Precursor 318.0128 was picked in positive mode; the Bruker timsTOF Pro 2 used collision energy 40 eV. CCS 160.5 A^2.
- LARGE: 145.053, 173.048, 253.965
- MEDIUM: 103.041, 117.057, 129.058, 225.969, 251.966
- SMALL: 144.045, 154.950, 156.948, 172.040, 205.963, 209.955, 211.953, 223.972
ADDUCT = [M+H]+
FORMULA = C15H12BrNO2
CLASS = Organoheterocyclic compounds / Pyrrolidines
NAME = 4-(4-bromophenyl)-4-azatricyclo[5.2.1.0,2,6]dec-8-ene-3,5-dione
SMILES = O=C1C2C3C=CC(C3)C2C(=O)N1c1ccc(Br)cc1
